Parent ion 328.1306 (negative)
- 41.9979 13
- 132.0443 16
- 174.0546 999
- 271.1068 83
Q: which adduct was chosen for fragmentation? [M-H]-. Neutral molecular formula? C17H19N3O4. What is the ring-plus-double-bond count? 10. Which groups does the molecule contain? amide; primary amine; benzene ring; pyrrolidine. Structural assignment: C(=O)(CN)N1CCCC1C(=O)Nc1ccc2c(C)cc(=O)oc2c1. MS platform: Orbitrap ID-X. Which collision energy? 60% (normalized).
